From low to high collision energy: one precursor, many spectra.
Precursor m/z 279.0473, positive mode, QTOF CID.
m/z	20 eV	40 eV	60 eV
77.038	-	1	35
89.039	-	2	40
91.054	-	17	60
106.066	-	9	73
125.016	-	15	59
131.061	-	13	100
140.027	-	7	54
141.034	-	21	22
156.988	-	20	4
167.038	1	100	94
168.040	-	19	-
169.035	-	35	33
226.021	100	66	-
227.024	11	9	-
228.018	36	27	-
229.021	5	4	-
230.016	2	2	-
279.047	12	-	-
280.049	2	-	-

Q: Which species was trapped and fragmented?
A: [M+H]+
Q: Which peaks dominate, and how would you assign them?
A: 226.021 C9H9ClN3S+; 125.016 C7H6Cl+; 91.054 C7H7+; 89.039 C7H5+; 77.038 C6H5+
Q: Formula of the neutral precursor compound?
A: C12H11ClN4S
Q: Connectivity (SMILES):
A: c1(C)ccc(-n2cnnc2SCCC#N)cc1Cl
